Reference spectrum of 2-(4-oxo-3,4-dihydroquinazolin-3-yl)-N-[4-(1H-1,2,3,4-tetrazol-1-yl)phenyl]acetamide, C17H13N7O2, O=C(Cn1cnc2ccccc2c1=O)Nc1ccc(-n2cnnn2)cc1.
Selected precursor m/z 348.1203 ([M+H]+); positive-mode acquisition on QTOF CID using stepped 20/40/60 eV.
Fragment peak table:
    147.056   100
    159.056   35
    187.051   25
    320.115   23
    104.050   21
    133.053   16
    105.056   14
    129.045   12
    130.029   11
    146.072   10
    92.050   6
    102.034   6
    77.040   5
    119.061   4
Collision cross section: 192.8
